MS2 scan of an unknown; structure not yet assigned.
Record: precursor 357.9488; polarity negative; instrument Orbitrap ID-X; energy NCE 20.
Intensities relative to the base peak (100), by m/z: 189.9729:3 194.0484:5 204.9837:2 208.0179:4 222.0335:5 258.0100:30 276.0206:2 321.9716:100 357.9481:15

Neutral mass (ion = [M-H]-): 357.9488 + 1.0073 = 358.9561 Da.
The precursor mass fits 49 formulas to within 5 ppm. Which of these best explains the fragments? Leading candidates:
C7H13Cl2FNO6PS -0.4 ppm, 94%
C8H11ClN3O5PS2 -1.5 ppm, 95%
C9H11Cl2N3O4S2 -2.0 ppm, 98%
C7H5Cl2F2N7O2S -2.7 ppm, 92%
m/z 222.0335 fits C9H8N3O2S- from C9H11Cl2N3O4S2 but has no sub-formula in C8H11ClN3O5PS2.
Top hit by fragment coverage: C9H11Cl2N3O4S2 [-2.0 ppm, RDBE 5]
Going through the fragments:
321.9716 C9H9ClN3O4S2-, loss of hydrogen chloride (ClH)
258.0100 C9H9ClN3O2S-, loss of ClHO2S
222.0335 C9H8N3O2S-, loss of Cl2H2O2S
208.0179 C8H6N3O2S-, loss of CH4Cl2O2S
Top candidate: methyclothiazide, C9H11Cl2N3O4S2, SMILES CN1C(CCl)Nc2cc(Cl)c(S(N)(=O)=O)cc2S1(=O)=O
What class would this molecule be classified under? Benzothiadiazines
